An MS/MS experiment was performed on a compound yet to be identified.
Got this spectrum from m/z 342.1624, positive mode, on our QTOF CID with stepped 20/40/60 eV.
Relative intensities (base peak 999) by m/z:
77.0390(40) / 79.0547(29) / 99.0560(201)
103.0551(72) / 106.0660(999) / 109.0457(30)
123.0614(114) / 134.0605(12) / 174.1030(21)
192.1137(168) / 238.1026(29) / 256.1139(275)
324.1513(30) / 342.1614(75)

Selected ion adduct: [M+H]+. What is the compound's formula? C19H20FN3O2. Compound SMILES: O=C(CCc1cccc(F)c1)Nc1ccccc1CN1CCNC1=O.
